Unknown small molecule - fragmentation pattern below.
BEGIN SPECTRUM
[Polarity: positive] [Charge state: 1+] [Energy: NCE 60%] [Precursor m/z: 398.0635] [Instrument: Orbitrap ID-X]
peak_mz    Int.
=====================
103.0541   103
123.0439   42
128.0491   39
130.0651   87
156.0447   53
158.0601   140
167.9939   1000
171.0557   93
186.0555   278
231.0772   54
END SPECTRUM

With [M+H]+ as the ion type, we get M = 398.0635 - 1.0073 = 397.0562.
formula_candidates=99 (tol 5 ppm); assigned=C19H15N3O3S2; error=+1.9 ppm; rdbe=14
Diagnostic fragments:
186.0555 C11H8NO2+, loss of C8H8N2OS2
171.0557 C10H7N2O+, loss of C9H9NO2S2
167.9939 C7H6NS2+, loss of C12H10N2O3
158.0601 C10H8NO+, loss of C9H8N2O2S2
130.0651 C9H8N+, loss of C10H8N2O3S2
Is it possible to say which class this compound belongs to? Phenylpropanoids and polyketides > Cinnamic acids and derivatives > Hydroxycinnamic acids and derivatives
The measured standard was Tyrphostin AG 825 (C19H15N3O3S2), SMILES COc1cc(C=C(C#N)C(N)=O)cc(CSc2nc3ccccc3s2)c1O.
